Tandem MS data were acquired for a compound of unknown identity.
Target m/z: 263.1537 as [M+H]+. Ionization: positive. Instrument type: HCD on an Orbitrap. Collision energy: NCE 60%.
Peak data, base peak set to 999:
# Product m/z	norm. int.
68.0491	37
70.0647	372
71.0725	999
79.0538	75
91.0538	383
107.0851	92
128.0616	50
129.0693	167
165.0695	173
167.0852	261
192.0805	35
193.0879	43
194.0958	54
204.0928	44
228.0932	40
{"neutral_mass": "262.1470", "precursor_ion": "C18H19N2+", "fragments": "204.0928 C16H12+, 194.0958 C14H12N+, 167.0852 C13H11+, 165.0695 C13H9+, 128.0616 C10H8+, 79.0538 C6H7+, 71.0725 C4H9N+, 70.0647 C4H8N+", "diagnostic_ions": "70.0647 = pyrrolinium (proline/pyrrolidine immonium)", "formula": "C18H18N2", "rdbe": "11", "groups": "secondary amine; nitrile; benzene ring; pyrrolidine", "smiles": "c1cccc(C(C#N)(c2ccccc2)C2CCNC2)c1", "name": "(S)-2,2-diphenyl-2-(pyrrolidin-3-yl)acetonitrile"}
